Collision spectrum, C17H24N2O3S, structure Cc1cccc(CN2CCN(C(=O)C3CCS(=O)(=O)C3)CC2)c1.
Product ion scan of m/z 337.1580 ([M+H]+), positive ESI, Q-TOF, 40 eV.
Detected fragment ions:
strong (>30%): 105.0702 [C8H9+]
medium (5-30%): 77.0386 [C6H5+] 79.0542 [C6H7+]
weak (<5%): 103.0543 [C8H7+]
Collision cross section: 172.3
